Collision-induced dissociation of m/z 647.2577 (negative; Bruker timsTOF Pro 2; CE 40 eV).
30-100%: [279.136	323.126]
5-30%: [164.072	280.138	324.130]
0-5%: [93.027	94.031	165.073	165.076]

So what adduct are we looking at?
[2M-H]-
So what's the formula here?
C15H20N2O6
Can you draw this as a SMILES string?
OC(=O)C(CCOC)NC(=O)c1ccnc(OC2CCOC2)c1
